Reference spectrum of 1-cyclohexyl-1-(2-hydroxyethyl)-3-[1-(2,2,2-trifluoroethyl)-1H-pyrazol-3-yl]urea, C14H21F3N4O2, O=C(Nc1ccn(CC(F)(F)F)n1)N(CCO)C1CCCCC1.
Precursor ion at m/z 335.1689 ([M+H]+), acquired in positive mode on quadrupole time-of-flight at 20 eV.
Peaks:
[335.169,55][C14H22F3N4O2+] [253.091,100][C8H12F3N4O2+] [248.137,5] [235.080,3][C8H10F3N4O+] [192.039,8][C6H5F3N3O+]
[170.118,10][C9H16NO2+] [166.059,56][C5H7F3N3+] [144.139,29][C8H18NO+] [88.040,5][C3H6NO2+]
